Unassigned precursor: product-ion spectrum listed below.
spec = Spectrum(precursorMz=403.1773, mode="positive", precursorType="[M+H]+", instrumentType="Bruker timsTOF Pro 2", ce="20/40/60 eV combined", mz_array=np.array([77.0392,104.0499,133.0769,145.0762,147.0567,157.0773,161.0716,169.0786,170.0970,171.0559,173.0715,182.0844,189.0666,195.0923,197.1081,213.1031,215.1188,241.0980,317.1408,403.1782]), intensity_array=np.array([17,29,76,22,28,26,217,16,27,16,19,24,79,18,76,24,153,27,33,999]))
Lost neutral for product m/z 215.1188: C10H8N2O2. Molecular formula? C23H22N4O3. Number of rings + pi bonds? 15. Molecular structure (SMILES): O=C1CCc2cc(NC(=O)C3CCOC3c3cnn(-c4ccccc4)c3)ccc2N1.
